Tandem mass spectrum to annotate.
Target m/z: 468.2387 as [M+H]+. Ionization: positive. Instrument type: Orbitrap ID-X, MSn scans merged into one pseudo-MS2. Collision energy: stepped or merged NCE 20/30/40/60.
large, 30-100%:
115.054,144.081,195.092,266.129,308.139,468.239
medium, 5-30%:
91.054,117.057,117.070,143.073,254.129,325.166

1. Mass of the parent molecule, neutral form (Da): 467.2321
2. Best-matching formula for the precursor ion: C28H30N5O2+
3. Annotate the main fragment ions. 308.139 C18H18N3O2+; 266.129 C16H16N3O+; 195.092 C13H11N2+; 144.081 C10H10N+; 115.054 C9H7+
4. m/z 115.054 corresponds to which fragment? C9H7+
5. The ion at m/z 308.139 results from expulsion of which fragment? C10H12N2
6. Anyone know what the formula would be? C28H29N5O2
7. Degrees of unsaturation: 17
8. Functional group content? amide, methoxy, benzene ring, pyridine, indole, pyrazole
9. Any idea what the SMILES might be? COc1nc2c(c(C)nn2-c2ccccc2)c(C)c1CCC(=O)NCCc1c[nH]c2ccccc12
10. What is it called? N-[2-(1H-INDOL-3-YL)ETHYL]-3-{6-METHOXY-3,4-DIMETHYL-1-PHENYL-1H-PYRAZOLO[3,4-B]PYRIDIN-5-YL}PROPANAMIDE
